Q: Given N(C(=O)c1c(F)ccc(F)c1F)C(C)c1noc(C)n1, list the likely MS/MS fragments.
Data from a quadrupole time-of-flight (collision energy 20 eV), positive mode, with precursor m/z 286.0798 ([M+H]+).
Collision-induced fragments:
111.056 ... 8, 159.006 ... 100, 176.032 ... 3, 202.048 ... 27, 227.044 ... 3, 244.070 ... 5, 286.081 ... 5.
Ion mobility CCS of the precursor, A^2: 156.1
